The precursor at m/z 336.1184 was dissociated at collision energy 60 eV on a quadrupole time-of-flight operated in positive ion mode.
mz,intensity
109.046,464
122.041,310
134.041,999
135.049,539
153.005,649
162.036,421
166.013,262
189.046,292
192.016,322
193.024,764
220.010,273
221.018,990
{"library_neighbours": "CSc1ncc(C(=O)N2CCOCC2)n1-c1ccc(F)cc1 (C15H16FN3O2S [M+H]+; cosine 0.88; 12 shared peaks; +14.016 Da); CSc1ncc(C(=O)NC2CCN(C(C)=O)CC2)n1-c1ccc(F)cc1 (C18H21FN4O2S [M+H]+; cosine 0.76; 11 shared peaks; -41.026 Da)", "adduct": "[M+H]+", "formula": "C16H18FN3O2S", "fragments": "221.018 C10H6FN2OS+; 193.024 C9H6FN2S+; 109.046 C7H6F+", "diagnostic_ions": "109.046 = fluorobenzyl", "smiles": "O=C(c1cnc(SC)n1-c1ccc(F)cc1)N1CCOC(C)C1"}
